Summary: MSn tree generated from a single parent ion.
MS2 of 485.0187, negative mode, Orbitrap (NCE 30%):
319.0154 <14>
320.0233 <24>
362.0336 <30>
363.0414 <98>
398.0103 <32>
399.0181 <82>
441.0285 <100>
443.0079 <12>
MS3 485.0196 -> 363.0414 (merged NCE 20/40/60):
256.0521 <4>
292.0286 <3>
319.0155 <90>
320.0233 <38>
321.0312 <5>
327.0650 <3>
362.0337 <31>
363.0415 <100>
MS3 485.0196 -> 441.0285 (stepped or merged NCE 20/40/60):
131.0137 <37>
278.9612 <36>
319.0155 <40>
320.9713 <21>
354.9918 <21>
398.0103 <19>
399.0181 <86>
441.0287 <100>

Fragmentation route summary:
C24H15Cl2O7- -(C3H3ClO3)-> C21H12ClO4-
C24H15Cl2O7- -(CO2)-> C23H15Cl2O5-
Q: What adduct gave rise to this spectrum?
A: [M-H]-
Q: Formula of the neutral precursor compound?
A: C24H16Cl2O7
Q: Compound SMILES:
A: CC(=O)Oc1cc2c(cc1Cl)C(c1ccccc1C(=O)O)c1cc(Cl)c(OC(C)=O)cc1O2
